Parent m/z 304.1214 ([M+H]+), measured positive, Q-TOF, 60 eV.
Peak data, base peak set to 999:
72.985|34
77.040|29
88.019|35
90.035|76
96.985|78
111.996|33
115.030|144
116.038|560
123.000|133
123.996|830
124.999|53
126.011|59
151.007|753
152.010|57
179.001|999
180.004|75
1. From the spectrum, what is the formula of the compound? C16H18ClN3O
2. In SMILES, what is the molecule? O=C(NCC1CC1C1CCC1)c1cnn2cccc(Cl)c12
